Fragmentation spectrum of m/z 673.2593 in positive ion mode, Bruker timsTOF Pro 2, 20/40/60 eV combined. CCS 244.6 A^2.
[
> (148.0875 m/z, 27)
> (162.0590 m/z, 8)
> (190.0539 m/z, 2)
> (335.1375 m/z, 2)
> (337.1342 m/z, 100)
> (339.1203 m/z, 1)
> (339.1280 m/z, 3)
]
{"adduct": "[2M+H]+", "neutral_mass": "336.1256", "formula": "C15H20N4O3S", "smiles": "c12ccc(NC(=O)C3CCCN(S(C)(=O)=O)C3)cc1[nH]nc2C"}
